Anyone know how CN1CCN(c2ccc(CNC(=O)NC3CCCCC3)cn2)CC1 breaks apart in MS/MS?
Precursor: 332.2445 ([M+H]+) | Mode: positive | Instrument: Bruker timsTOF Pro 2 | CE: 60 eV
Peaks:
# LARGE [> 30 %]
134.0847 [C8H10N2+],176.0827 [C9H10N3O+]
# MEDIUM [5–30 %]
106.0662 [C7H8N+],133.0406 [C7H5N2O+],133.0768 [C8H9N2+],202.0983 [C11H12N3O+]
# SMALL [≤ 5 %]
92.0506 [C6H6N+],105.0458 [C6H5N2+],119.0612 [C7H7N2+],121.0770 [C7H9N2+],132.0690 [C8H8N2+],150.1036 [C8H12N3+],160.1002 [C10H12N2+],162.0670 [C8H8N3O+],174.0673 [C9H8N3O+]
